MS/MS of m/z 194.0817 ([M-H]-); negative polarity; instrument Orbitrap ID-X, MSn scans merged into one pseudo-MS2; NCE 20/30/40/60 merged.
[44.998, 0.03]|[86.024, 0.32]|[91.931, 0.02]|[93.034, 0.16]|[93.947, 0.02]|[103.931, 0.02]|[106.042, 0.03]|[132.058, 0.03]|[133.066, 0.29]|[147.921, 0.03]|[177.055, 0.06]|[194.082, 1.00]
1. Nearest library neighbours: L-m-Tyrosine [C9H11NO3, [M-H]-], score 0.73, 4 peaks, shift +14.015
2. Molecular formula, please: C10H13NO3
3. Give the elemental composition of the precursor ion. C10H12NO3-
4. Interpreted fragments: 177.055 C10H9O3-; 133.066 C9H9O-; 106.042 C7H6O-; 93.034 C6H5O-; 86.024 C3H4NO2-
5. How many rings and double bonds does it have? 5
6. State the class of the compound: Phenylpropanoic acids
7. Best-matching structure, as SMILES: CC(N)(Cc1ccc(O)cc1)C(=O)O
8. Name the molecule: Metyrosine
